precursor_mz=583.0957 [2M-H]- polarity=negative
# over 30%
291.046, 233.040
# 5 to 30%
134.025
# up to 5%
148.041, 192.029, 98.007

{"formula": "C13H12N2O4S", "name": "2-[3-(4-methyl-1,3-thiazole-5-amido)phenoxy]acetic acid", "smiles": "Cc1ncsc1C(=O)Nc1cccc(OCC(=O)O)c1", "instrument": "Bruker timsTOF Pro 2", "collision_energy": "20/40/60 eV combined", "ccs": "216.0"}
